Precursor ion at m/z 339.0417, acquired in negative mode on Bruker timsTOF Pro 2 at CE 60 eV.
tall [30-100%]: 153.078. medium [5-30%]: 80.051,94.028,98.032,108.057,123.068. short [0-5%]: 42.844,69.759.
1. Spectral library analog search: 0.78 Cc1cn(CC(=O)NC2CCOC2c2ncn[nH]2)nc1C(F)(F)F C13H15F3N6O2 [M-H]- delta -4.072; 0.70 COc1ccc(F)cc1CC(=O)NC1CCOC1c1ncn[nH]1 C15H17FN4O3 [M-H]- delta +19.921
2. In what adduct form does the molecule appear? [M-H]-
3. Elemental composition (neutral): C14H14Cl2N4O2
4. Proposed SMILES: O=C(Cc1cc(Cl)ccc1Cl)NC1CCOC1c1ncn[nH]1
